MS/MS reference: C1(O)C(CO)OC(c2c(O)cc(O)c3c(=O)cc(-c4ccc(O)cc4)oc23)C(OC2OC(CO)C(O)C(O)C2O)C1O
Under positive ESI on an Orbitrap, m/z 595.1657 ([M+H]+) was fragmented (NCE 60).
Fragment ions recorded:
69.033 = 6
85.028 = 12
165.018 = 8
267.065 = 21
271.061 = 10
281.082 = 14
283.061 = 100
284.068 = 16
287.056 = 10
295.060 = 19
309.076 = 38
313.071 = 72
323.092 = 17
337.071 = 8
349.071 = 10
361.071 = 6
